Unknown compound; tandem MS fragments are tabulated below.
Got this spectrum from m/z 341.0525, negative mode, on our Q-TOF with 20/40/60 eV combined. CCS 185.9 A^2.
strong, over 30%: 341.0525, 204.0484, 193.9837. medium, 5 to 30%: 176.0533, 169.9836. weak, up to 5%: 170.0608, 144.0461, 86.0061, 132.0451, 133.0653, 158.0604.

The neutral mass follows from [M-H]- as 341.0525 + 1.0073 = 342.0598 Da.
Taking C18H15ClN2OS from the 119 candidates at 10 ppm (+1.2 ppm error, RDBE 12).
Here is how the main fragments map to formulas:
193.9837 C9H5ClNS-, loss of C9H9NO
176.0533 C10H10NS-, loss of C8H4ClNO
Putative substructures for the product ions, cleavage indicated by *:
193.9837 *c1cnc(-c2ccc(Cl)cc2)s1
176.0533 *Cc1cnc(-c2ccc(*)cc2)s1
The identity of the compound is Cc1ccccc1C(=O)NCc1cnc(-c2ccc(Cl)cc2)s1, formula C18H15ClN2OS.
